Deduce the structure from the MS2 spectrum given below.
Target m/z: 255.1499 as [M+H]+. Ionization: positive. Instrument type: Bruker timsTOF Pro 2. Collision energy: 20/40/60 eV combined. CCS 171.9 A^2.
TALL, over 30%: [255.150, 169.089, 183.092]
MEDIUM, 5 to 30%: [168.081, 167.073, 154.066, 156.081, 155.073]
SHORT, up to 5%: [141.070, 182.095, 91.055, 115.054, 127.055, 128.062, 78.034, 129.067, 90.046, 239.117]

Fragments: 183.092 C12H11N2+; 169.089 C12H11N+; 168.081 C12H10N+
Diagnostic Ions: 91.055 = benzyl/tropylium
Formula: C16H18N2O
Rdbe: 9
Smiles: CC(C)C(=O)NCc1ccc(-c2cccnc2)cc1
